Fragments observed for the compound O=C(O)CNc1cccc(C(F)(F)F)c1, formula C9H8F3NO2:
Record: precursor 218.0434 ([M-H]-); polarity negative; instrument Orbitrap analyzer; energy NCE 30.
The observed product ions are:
m/z 142.0473 | height 19 | id C7H6F2N-
m/z 145.0270 | height 46 | id C7H4F3-
m/z 174.0534 | height 100 | id C8H7F3N-
m/z 218.0431 | height 13 | id C9H7F3NO2-
